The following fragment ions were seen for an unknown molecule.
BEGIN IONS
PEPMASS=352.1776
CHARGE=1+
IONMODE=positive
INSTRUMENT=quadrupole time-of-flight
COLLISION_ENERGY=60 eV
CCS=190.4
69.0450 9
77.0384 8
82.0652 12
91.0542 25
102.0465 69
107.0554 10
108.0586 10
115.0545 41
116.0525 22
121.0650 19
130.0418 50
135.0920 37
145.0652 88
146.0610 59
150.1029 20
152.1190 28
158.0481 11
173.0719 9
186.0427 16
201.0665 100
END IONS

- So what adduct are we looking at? [M+H]+
- Monoisotopic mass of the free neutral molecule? 351.1695
- Product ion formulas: 201.0665 C11H9N2O2+; 173.0719 C10H9N2O+; 152.1190 C8H14N3+; 150.1029 C8H12N3+; 135.0920 C8H11N2+; 130.0418 C7H4N3+; 91.0542 C7H7+; 82.0652 C5H8N+
- Which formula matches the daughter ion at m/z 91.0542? C7H7+
- MolecularFormula: C19H21N5O2
- Functional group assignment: amide, methoxy, benzene ring, piperidine, imidazole, pyrazole
- Which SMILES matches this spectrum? COc1cccc(-c2cc(C(=O)N3CCC(c4ncc[nH]4)CC3)[nH]n2)c1
- Molecule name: 4-(1H-imidazol-2-yl)-1-[3-(3-methoxyphenyl)-1H-pyrazole-5-carbonyl]piperidine
